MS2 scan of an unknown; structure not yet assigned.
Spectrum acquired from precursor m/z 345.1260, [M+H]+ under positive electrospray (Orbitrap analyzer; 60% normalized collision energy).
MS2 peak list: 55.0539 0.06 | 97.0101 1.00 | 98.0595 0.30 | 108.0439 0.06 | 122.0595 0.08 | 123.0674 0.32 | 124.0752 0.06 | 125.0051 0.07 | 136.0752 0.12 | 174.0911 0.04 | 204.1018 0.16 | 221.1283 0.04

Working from [M+H]+: M = 345.1260 - 1.0073 = 344.1187 Da.
At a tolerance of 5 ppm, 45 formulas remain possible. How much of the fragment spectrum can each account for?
C13H21ClN6OS +0.3 ppm, 100%
C12H21N6O2PS +0.8 ppm, 100%
C18H20N2O3S -2.2 ppm, 100%
C11H20N8OS2 -4.1 ppm, 100%
Tie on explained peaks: C18H20N2O3S vs C11H20N8OS2. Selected C18H20N2O3S at -2.2 ppm, RDBE 10.
Interpreting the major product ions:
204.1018 C12H14NO2+, loss of C6H7NOS
136.0752 C8H10NO+, loss of C10H11NO2S
125.0051 C6H5OS+, loss of C12H16N2O2
123.0674 C7H9NO+, loss of C11H12NO2S
122.0595 C7H8NO+, loss of C11H13NO2S
98.0595 C5H8NO+, loss of C13H13NO2S
97.0101 C5H5S+, loss of C13H16N2O3
Matched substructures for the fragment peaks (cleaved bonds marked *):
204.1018 *CC1CC(=O)N(c2ccc(OC)cc2)C1
136.0752 *CN(*)c1ccc(OC)cc1
125.0051 *C(=O)Cc1cccs1
123.0674 *N(*)c1ccc(OC)cc1
Spectrum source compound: COc1ccc(N2CC(CNC(=O)Cc3cccs3)CC2=O)cc1, C18H20N2O3S.
